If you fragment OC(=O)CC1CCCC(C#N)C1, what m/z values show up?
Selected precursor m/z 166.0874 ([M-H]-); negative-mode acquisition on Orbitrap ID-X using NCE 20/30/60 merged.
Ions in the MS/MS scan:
m/z,Relative intensity,Annotation
41.998,2,
120.082,22,C8H10N-
122.097,34,C8H12N-
166.087,100,C9H12NO2-
